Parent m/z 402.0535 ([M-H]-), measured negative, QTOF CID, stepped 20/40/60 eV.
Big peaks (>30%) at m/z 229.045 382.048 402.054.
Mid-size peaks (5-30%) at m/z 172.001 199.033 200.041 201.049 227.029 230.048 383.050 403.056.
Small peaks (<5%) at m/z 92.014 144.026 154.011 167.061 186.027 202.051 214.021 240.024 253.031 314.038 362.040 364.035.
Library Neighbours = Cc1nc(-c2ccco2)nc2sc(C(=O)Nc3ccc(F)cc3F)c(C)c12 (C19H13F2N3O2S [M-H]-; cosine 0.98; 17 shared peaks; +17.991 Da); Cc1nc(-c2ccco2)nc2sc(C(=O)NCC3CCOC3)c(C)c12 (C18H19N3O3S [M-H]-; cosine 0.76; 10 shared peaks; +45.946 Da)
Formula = C19H12F3N3O2S
Fragments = 382.048 C19H10F2N3O2S-; 229.045 C12H9N2OS-; 201.049 C11H9N2S-
Groups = amide; benzene ring; furan; thiophene; pyrimidine; aryl fluoride
Smiles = Cc1nc(-c2ccco2)nc2sc(C(=O)Nc3ccc(F)c(F)c3F)c(C)c12
